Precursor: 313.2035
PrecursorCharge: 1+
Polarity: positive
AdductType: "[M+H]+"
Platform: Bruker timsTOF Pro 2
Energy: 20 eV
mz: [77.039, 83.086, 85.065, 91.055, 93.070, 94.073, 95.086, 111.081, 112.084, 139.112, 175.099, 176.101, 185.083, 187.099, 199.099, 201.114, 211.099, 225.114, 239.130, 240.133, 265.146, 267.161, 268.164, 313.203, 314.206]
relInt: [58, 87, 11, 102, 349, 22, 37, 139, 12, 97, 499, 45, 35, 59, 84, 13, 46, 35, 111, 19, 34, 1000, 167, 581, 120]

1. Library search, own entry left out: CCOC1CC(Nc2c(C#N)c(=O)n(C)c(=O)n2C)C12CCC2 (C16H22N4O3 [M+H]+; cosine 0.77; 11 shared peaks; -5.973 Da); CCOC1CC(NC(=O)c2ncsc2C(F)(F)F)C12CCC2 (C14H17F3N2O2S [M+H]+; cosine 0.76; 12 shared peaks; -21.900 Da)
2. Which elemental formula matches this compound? C18H24N4O
3. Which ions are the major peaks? 267.161 C16H19N4+; 239.130 C14H15N4+; 175.099 C9H11N4+; 139.112 C9H15O+; 111.081 C7H11O+; 93.070 C7H9+; 91.055 C7H7+; 83.086 C6H11+
4. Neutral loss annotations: C2H6O (ethanol) to 267.161
5. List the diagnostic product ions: 77.039 = phenyl
6. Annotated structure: CCOC1CC(Nc2cccc(-c3ncn(C)n3)c2)C12CCC2
